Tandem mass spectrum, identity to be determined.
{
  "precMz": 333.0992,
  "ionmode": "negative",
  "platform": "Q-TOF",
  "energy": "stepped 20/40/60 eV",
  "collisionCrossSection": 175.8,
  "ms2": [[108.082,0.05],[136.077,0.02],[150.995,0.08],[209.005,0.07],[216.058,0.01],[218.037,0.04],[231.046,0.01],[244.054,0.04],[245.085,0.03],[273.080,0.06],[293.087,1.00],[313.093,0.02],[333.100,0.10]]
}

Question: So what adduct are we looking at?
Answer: [M-H]-
Question: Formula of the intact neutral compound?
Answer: C15H18ClF3N2O
Question: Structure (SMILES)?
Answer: O=C(CC1CCNCC1)NC(c1ccc(Cl)cc1)C(F)(F)F
Question: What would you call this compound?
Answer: N-[1-(4-chlorophenyl)-2,2,2-trifluoroethyl]-2-(piperidin-4-yl)acetamide
